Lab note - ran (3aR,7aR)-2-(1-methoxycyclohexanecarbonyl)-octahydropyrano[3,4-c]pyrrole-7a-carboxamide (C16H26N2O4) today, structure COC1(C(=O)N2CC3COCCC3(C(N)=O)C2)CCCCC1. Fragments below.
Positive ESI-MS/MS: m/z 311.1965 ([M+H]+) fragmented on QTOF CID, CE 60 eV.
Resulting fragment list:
strong (>30%): 79.0547 81.0703
medium (5-30%): 77.0385 97.0654 109.0655 113.0965 126.0918
weak (<5%): 71.0499 82.0650 91.0547 94.0643 96.0812 108.0807
